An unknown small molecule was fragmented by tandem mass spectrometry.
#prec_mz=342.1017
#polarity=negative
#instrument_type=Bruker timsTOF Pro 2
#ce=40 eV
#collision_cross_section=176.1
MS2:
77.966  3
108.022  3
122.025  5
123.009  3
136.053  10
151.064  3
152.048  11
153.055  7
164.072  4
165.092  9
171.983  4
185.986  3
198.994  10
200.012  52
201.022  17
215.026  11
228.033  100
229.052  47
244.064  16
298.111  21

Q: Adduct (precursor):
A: [M-H]-
Q: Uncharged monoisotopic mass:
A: 343.1090
Q: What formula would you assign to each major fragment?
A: 298.111 C14H20NO4S-, 228.033 C9H10NO4S-, 201.022 C8H9O4S-
Q: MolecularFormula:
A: C15H21NO6S
Q: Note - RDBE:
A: 6
Q: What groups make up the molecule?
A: carboxylic acid, sulfonamide, benzene ring, pyrrolidine
Q: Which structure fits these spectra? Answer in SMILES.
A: CCOc1ccc(S(=O)(=O)N2CCC(C(=O)O)C2)cc1OCC
Q: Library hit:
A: 1-(3,4-diethoxybenzenesulfonyl)pyrrolidine-3-carboxylic acid
